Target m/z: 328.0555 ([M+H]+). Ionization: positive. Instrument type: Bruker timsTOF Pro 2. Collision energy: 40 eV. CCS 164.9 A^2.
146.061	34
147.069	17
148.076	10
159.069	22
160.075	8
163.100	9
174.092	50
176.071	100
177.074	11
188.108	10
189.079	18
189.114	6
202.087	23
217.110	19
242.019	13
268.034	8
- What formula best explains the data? C14H18BrNO3
- What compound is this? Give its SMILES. COC(C)C(=O)N1CC(C)(C)Oc2cc(Br)ccc21
